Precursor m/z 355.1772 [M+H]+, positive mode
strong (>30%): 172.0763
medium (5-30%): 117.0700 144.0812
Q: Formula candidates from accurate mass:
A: C13H28Cl2N6O (-0.7 ppm), C19H22N4O3 (+2.1 ppm), C15H26F3N2O2P (+4.3 ppm), C17H32Cl2O3 (-8.3 ppm); 51 CHNOPSFCl formulas within 10 ppm
Q: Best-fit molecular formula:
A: C19H22N4O3
Q: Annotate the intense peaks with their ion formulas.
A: 172.0763 C11H10NO+; 144.0812 C10H10N+
Q: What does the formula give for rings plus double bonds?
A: 11
Q: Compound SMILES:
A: c12ccc(C)c(C)c1cc(C(=O)N1CC(OC)CC1c1nnc(C)o1)[nH]2
Q: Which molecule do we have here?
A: 2-[(2R,4S)-4-methoxy-2-(5-methyl-1,3,4-oxadiazol-2-yl)pyrrolidine-1-carbonyl]-4,5-dimethyl-1H-indole
Q: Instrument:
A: Bruker timsTOF Pro 2
Q: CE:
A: 40 eV
Q: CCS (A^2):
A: 267.3
